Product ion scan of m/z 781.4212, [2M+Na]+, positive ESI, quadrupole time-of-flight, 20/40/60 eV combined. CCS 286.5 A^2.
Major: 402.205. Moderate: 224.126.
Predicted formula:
C24H29NO3
Rings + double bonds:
11
Substructures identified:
amide; benzene ring
Which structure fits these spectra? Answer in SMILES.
CCOC(CC(=O)NCC1CC2c3ccccc3C1c1ccccc12)OCC
